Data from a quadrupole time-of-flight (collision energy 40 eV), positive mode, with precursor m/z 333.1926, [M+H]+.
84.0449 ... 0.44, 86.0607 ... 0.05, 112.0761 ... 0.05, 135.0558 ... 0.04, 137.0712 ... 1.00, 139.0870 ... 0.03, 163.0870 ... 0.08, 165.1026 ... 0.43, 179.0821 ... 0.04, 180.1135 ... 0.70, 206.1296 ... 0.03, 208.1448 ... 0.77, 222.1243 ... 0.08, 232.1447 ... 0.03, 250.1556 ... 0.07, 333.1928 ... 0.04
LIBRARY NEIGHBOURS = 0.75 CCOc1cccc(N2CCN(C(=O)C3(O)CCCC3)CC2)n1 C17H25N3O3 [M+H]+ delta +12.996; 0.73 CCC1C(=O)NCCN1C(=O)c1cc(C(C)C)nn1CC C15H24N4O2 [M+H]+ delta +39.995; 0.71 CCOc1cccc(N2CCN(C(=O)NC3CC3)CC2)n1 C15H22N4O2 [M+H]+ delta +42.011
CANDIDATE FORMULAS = C9H26ClFN8O2 (+0.6 ppm), C17H24N4O3 (+1.5 ppm), C13H28F3N2O2P (+3.8 ppm), C11H25N8O2P (+4.6 ppm), C10H21FN10O2 (+6.1 ppm); 25 CHNOPSFCl formulas within 10 ppm
FORMULA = C17H24N4O3
FRAGMENTS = 208.1448 C11H18N3O+; 180.1135 C9H14N3O+; 137.0712 C7H9N2O+
SMILES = CCOc1cccc(N2CCN(C(=O)CC3CCC(=O)N3)CC2)n1
